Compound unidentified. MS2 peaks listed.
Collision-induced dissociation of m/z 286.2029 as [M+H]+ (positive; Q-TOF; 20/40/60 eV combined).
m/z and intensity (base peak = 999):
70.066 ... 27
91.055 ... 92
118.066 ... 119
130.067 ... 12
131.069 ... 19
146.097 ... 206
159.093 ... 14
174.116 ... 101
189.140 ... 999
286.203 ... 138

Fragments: 189.140 C12H17N2+; 146.097 C10H12N+; 118.066 C8H8N+
Formula: C16H23N5
Groups: tertiary amine; aniline nitrogen; benzene ring; piperazine
Smiles: Cc1cccc(N2CCN(Cc3nnc(C)n3C)CC2)c1
